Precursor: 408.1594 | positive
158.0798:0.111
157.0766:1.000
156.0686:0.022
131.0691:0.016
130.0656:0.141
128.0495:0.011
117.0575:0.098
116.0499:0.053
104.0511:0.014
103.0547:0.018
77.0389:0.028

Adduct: [M+H]+. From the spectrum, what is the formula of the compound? C22H22ClN5O. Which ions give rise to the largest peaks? 157.0766 C10H9N2+. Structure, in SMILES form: CCCN(Cc1ccn(-c2ccccc2)n1)Cc1nnc(-c2ccccc2Cl)o1. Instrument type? Bruker timsTOF Pro 2. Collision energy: 60 eV. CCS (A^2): 199.1.
